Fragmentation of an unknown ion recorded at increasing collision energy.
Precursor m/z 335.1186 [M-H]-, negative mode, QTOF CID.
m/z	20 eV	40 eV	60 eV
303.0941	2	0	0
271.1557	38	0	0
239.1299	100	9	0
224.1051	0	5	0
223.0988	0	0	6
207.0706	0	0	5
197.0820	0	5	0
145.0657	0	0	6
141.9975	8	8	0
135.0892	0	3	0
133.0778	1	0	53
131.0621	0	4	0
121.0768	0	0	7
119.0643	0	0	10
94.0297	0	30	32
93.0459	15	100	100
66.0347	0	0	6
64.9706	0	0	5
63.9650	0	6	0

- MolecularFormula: C15H20N4O3S
- Candidate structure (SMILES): COC1CC(c2nc(C)c(C)[nH]2)N(S(=O)(=O)c2ccccn2)C1
